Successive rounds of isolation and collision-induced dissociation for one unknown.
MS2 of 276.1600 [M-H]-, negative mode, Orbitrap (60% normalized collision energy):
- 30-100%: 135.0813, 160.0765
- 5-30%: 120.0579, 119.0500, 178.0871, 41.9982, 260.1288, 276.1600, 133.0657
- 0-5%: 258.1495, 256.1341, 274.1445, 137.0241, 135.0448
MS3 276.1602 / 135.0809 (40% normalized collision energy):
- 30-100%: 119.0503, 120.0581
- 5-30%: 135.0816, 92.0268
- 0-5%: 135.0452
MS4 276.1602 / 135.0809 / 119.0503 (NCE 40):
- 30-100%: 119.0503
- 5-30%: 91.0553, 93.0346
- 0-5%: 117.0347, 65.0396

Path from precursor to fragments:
C16H22NO3-, minus C7H11NO2 gives C9H11O-, minus CH4 gives C8H7O-
Q: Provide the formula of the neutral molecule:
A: C16H23NO3
Q: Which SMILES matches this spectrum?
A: CC(C)c1ccc(C(=O)NC2CCCCC2O)c(O)c1
